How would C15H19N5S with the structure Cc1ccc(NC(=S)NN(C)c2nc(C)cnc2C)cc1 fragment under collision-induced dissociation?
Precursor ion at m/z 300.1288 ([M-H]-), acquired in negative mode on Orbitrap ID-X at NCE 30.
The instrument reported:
266.140 22
251.117 3
163.033 44
136.022 4
131.061 100
57.975 3
